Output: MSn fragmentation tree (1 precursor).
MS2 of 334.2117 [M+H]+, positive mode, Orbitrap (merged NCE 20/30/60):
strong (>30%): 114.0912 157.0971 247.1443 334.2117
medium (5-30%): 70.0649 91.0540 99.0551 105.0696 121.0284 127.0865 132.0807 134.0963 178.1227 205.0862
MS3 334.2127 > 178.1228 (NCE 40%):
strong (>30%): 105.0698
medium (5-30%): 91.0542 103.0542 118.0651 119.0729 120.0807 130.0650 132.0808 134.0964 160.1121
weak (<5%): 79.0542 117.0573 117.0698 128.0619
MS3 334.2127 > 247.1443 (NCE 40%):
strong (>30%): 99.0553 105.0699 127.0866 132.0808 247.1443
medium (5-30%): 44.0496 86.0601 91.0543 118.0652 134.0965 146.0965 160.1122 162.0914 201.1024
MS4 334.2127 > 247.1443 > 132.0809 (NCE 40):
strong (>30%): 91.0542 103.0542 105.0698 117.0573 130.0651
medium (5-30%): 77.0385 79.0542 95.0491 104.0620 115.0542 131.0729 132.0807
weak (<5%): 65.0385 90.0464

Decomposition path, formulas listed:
C18H28N3O3+ -(C7H12N2O2)-> C11H16NO+
C18H28N3O3+ -(C4H9NO)-> C14H19N2O2+ -(C5H9NO2)-> C9H10N+
- Which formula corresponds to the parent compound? C18H27N3O3
- Best-matching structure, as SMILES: O=C(NCCN1CCOCC1)N1CCCOC(c2ccccc2)C1
